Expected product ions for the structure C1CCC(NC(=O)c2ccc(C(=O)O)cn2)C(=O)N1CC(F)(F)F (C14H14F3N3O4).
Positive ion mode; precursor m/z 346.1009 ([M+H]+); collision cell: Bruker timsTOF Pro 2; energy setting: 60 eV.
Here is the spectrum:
```
78.0342 : 88
83.0104 : 112
92.0307 : 57
94.0294 : 54
110.0215 : 757
112.0370 : 89
122.0241 : 452
140.0344 : 51
150.0523 : 65
152.0684 : 999
```
